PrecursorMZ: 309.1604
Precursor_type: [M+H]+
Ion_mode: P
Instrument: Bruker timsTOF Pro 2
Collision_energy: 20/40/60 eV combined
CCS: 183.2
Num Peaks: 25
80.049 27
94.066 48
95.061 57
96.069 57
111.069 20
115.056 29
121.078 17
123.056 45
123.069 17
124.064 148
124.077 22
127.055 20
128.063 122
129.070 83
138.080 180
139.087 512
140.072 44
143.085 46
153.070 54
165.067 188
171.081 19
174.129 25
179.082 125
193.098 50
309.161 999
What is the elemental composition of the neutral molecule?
C19H20N2O2
Can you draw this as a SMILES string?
Cc1cc(=O)n(C)cc1NC(=O)C1CC12CCc1ccccc12
